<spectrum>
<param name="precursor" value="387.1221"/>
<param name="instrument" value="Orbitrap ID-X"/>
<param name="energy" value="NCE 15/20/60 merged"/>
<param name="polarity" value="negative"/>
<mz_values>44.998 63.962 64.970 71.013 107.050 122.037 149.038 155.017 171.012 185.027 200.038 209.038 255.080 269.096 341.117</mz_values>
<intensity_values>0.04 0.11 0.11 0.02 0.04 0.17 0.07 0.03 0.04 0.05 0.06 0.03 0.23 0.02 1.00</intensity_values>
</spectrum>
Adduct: [M+HCOO]-
Neutral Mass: 342.1249
Neutral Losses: CH2O2 (formic acid from the adduct) to 341.117
Formula: C15H22N2O5S
Rdbe: 6
Groups: carboxylic acid; methoxy; tertiary amine; sulfonamide; benzene ring; piperazine
Smiles: COc1ccc(C)cc1S(=O)(=O)N1CCN(CCC(=O)O)CC1
